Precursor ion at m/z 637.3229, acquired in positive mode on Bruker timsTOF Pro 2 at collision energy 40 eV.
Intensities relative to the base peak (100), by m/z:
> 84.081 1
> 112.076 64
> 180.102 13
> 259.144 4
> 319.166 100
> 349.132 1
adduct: [2M+H]+
neutral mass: 318.1580
precursor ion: C34H45N4O8+
formula: C17H22N2O4
groups: ester; amide; lactam; methoxy; benzene ring
smiles: COC(=O)C(C)c1ccc(NC(=O)C2CCCCC(=O)N2)cc1
